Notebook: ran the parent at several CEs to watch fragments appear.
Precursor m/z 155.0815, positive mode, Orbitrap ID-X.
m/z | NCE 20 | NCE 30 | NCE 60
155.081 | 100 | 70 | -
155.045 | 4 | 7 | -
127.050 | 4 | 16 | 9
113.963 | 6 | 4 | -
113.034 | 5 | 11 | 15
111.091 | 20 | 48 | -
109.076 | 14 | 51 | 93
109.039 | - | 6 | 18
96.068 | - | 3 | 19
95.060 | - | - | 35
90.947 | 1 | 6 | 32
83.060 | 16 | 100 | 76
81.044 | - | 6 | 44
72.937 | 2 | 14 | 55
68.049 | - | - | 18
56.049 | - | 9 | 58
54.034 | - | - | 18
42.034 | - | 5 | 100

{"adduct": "[M+H]+", "fragments": "127.050 C5H7N2O2+, 113.034 C4H5N2O2+, 111.091 C6H11N2+, 109.076 C6H9N2+, 109.039 C5H5N2O+, 96.068 C5H8N2+, 95.060 C5H7N2+, 83.060 C4H7N2+", "formula": "C7H10N2O2", "smiles": "CC(C)n1ccnc1C(=O)O"}
